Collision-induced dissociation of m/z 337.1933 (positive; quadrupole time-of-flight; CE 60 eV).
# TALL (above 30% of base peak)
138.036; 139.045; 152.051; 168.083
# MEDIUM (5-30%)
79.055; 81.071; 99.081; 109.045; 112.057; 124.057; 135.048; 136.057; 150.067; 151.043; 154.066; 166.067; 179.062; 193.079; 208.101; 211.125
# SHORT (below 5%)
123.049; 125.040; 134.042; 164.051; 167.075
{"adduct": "[M+H]+", "neutral_mass": "336.1849", "precursor_ion": "C18H26FN2O3+", "fragments": "168.083 C9H11FNO+; 152.051 C8H7FNO+; 139.045 C7H6FNO+; 138.036 C7H5FNO+; 136.057 C8H7FN+", "diagnostic_ions": "109.045 = fluorobenzyl", "formula": "C18H25FN2O3", "smiles": "COc1cc(F)ccc1N1CCN(C(=O)C2CCCOC2C)CC1"}
